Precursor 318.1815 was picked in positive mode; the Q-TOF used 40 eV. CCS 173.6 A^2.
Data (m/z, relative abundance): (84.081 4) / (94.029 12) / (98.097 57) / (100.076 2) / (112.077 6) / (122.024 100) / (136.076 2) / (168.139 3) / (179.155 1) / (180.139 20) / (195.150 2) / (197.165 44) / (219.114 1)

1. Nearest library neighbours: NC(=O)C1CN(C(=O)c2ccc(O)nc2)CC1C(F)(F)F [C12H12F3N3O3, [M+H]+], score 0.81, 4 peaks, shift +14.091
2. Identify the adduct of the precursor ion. [M+H]+
3. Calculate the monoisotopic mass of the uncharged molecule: 317.1739
4. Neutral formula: C17H23N3O3
5. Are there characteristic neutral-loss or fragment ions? 84.081 = tetrahydropyridinium (piperidine type)
6. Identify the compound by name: 1-{[1-(6-hydroxypyridine-3-carbonyl)piperidin-4-yl]methyl}piperidin-2-one
7. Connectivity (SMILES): O=C1CCCCN1CC1CCN(C(=O)c2ccc(O)nc2)CC1
